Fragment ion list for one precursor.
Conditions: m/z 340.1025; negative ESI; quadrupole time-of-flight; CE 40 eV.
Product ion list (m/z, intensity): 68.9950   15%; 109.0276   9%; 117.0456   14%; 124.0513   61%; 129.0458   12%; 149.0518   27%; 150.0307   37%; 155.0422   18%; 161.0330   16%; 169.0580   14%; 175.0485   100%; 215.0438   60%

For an [M-H]- ion, the uncharged species has mass 340.1025 + 1.0073 = 341.1098 Da.
At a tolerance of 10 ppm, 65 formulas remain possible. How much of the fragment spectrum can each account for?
C14H14F3N5O2 -0.5 ppm, 100%
C11H15F4N5O3 -3.9 ppm, 97%
C12H19F3N3O3P -5.4 ppm, 97%
Selected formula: C14H14F3N5O2 (error -0.5 ppm, RDBE 9).
Fragment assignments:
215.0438 C9H6F3N2O-, loss of C5H7N3O
175.0485 C7H6F3N2-, loss of C7H7N3O2
161.0330 C6H4F3N2-, loss of C8H9N3O2
155.0422 C7H5F2N2-, loss of C7H8FN3O2
150.0307 C6H4N3O2-, loss of C8H9F3N2
149.0518 C8H6FN2-, loss of C6H7F2N3O2
124.0513 C5H6N3O-, loss of C9H7F3N2O
Matched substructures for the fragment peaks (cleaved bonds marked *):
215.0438 *C(=O)Cn1nc(C(F)(F)F)c2c1CCC2
175.0485 *n1nc(C(F)(F)F)c2c1CCC2
150.0307 *C(=O)Nc1ccc(=O)n(C)n1
124.0513 *Nc1ccc(=O)n(C)n1
Solution: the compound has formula C14H14F3N5O2 and SMILES Cn1nc(NC(=O)Cn2nc(C(F)(F)F)c3c2CCC3)ccc1=O.
